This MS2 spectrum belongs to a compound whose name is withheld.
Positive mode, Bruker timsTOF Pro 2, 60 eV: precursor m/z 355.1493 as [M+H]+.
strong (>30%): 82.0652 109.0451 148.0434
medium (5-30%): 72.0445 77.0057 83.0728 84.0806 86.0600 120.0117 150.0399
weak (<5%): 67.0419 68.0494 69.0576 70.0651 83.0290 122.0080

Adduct [M+H]+ -> M = 355.1493 - 1.0073 = 354.1420 Da
Searched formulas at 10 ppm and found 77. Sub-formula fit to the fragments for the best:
C15H17F3N6O +1.2 ppm, 100%
C14H24F2N2O4S -1.3 ppm, 100%
C17H23FN2O3S +1.9 ppm, 100%
C12H18F4N6O2 -2.0 ppm, 99%
C13H22F3N4O2P -3.5 ppm, 100%
Fragment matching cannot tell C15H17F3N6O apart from C17H23FN2O3S; the correct formula is C17H23FN2O3S (+1.9 ppm, RDBE 7).
Proposed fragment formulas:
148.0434 C5H10NO2S+, loss of C12H14FNO
120.0117 C3H6NO2S+, loss of C14H18FNO
109.0451 C7H6F+, loss of C10H18N2O3S; fluorobenzyl
86.0600 C4H8NO+, loss of C13H16FNO2S
84.0806 C5H10N+, loss of C12H14FNO3S
83.0728 C5H9N+, loss of C12H15FNO3S
82.0652 C5H8N+, loss of C12H16FNO3S
77.0057 C2H5OS+, loss of C15H19FN2O2
Fragment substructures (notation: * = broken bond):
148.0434 *C1CS(=O)(=O)CCN1C
120.0117 *N(C)CCS(*)(=O)=O
109.0451 *Cc1ccccc1F
86.0600 *C(=O)N(*)C1CC1
Record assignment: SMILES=CN1CCS(=O)(=O)CC1CC(=O)N(Cc1ccccc1F)C1CC1; formula=C17H23FN2O3S
